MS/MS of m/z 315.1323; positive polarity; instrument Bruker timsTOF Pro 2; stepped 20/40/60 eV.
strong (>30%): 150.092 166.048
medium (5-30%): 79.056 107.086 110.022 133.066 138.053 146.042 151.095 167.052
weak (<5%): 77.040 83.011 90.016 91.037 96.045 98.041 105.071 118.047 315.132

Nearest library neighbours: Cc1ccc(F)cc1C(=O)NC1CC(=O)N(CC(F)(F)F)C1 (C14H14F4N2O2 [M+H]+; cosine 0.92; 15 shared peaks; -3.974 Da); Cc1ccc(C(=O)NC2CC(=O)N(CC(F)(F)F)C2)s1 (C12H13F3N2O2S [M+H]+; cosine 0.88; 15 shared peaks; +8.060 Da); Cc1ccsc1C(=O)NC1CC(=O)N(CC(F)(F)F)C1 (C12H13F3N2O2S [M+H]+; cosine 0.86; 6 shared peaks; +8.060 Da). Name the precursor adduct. [M+H]+. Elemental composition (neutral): C15H17F3N2O2. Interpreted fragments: 166.048 C6H7F3NO+, 138.053 C5H7F3N+, 110.022 C3H3F3N+. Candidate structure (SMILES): CCc1ccc(C(=O)NC2CC(=O)N(CC(F)(F)F)C2)cc1.
